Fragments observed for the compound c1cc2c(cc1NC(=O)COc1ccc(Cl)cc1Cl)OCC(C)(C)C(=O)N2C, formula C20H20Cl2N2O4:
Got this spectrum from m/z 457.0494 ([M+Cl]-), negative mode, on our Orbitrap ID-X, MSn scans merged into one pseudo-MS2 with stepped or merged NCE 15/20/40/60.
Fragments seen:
strong (>30%): 160.956
medium (5-30%): 421.073 124.980
weak (<5%): 363.067 200.951 457.050 307.004 89.003
